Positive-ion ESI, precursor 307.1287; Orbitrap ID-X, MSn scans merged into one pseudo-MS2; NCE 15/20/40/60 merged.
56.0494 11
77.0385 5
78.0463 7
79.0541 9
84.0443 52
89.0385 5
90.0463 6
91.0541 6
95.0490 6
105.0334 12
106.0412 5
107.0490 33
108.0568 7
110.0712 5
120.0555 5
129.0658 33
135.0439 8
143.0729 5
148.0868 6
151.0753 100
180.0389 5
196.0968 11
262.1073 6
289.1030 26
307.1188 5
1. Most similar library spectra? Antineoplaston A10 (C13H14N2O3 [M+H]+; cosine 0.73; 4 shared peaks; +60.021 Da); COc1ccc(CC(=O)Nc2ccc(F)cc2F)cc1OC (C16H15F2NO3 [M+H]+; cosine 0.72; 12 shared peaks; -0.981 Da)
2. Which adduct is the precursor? [M+H]+
3. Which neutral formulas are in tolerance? C13H20F2N2O2S (+0.2 ppm), C15H18N2O5 (-0.5 ppm), C21H16F2 (-1.9 ppm), C12H19FN2O6 (-4.2 ppm), C16H14N6O (-4.9 ppm); 20 CHNOPSFCl formulas within 5 ppm
4. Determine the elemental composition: C15H18N2O5
5. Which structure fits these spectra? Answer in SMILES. COc1ccc(CC(=O)NC2CCC(=O)NC2=O)cc1OC
